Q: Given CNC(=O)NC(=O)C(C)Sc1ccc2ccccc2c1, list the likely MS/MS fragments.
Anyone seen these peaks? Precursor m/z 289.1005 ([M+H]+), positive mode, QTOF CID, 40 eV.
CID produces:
dominant (above 30% of base peak): 128.062	153.070	154.078	159.027	187.058
intermediate (5-30%): 75.055	115.054	171.026	172.035	185.043	189.054
minor (below 5%): 58.995	72.045	127.055	141.071	182.073
